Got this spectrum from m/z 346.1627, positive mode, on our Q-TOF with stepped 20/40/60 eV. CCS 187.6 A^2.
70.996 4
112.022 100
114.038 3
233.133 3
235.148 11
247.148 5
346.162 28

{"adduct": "[M+H]+", "candidate_formulas": "C15H27N3O2S2 (+2.8 ppm), C13H29FNO4PS (+4.4 ppm), C10H25FN5O5P (-6.7 ppm), C12H20F5N5O (-9.8 ppm), C13H26F3N3S2 (+9.8 ppm); 53 CHNOPSFCl formulas within 10 ppm", "formula": "C15H27N3O2S2", "fragments": "247.148 C11H23N2O2S+, 235.148 C10H23N2O2S+, 112.022 C5H6NS+", "smiles": "s1c(CN2CCN(S(=O)(=O)CCC(C)(C)C)CC2)cnc1C"}
